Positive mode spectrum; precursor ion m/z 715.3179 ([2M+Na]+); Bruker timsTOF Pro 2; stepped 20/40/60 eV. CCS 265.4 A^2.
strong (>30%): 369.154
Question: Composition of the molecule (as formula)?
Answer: C17H22N4O4
Question: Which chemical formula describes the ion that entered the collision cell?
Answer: C34H44N8NaO8+
Question: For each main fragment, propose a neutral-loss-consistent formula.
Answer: 369.154 C17H22N4NaO4+
